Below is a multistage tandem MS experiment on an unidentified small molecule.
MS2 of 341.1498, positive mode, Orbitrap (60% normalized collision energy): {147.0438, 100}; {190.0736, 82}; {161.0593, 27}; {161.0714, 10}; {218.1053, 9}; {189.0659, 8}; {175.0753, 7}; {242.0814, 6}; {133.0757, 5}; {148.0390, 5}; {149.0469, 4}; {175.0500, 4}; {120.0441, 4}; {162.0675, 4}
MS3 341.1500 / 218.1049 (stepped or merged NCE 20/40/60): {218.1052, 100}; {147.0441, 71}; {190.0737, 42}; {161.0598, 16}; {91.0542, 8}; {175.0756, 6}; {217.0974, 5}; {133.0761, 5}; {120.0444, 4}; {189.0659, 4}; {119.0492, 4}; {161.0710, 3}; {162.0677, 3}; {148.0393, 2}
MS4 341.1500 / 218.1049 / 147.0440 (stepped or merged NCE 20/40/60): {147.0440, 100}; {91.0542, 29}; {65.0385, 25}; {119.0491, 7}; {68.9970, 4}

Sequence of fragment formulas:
C19H21N2O4+, minus C7H7O2 gives C12H14N2O2+
What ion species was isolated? [M+H]+. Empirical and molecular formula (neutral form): C19H20N2O4. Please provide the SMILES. c1ccc(OC)cc1Oc1c(-c2ccc(OCC)cc2O)n[nH]c1C.
